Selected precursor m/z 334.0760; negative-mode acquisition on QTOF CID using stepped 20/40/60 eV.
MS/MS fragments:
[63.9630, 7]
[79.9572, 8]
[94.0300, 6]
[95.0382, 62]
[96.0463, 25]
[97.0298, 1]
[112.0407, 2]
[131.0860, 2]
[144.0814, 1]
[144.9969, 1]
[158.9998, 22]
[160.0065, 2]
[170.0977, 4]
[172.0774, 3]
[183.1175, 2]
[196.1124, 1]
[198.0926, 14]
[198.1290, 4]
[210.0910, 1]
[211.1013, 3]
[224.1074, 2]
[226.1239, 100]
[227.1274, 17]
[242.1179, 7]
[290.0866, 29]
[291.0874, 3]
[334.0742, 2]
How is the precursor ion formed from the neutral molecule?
[M-H]-
Q: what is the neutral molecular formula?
C16H17NO5S
Output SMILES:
Cc1ccccc1C1(NS(=O)(=O)c2cc(C)c(C(=O)O)o2)CC1
